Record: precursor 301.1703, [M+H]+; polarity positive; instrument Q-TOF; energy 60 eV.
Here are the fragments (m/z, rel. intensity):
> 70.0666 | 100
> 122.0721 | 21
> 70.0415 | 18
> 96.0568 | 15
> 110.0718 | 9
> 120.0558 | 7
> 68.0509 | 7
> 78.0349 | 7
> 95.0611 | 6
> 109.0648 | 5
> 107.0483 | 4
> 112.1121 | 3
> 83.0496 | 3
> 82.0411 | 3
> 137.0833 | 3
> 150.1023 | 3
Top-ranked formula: C13H24N4O2S. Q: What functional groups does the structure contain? sulfonamide; pyrrolidine. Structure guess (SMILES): CCCS(=O)(=O)N1CCCC1c1nncn1CC(C)C. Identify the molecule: 4-(2-methylpropyl)-3-[1-(propane-1-sulfonyl)pyrrolidin-2-yl]-4H-1,2,4-triazole.
